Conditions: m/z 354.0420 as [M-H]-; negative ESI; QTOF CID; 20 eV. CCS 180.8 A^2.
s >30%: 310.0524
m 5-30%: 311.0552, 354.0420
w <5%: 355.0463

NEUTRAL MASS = 355.0490
PRECURSOR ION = C15H14Cl2N3O3-
FRAGMENTS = 310.0524 C14H14Cl2N3O-
NEUTRAL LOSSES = CO2 (carbon dioxide) to 310.0524
FORMULA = C15H15Cl2N3O3
RDBE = 9
GROUPS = carboxylic acid; tertiary amine; aniline nitrogen; benzene ring; piperazine; aryl chloride
SMILES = O=C(O)c1coc(CN2CCN(c3ccc(Cl)cc3Cl)CC2)n1
